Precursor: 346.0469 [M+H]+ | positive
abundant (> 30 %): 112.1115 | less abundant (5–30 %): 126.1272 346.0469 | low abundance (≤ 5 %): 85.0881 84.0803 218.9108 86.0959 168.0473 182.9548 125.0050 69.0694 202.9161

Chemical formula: C14H20BrNO2S. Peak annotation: 126.1272 C8H16N+; 112.1115 C7H14N+. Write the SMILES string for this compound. CC(CS(=O)(=O)c1ccc(Br)cc1)N1CCCCC1. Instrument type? Orbitrap ID-X. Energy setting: NCE 45.
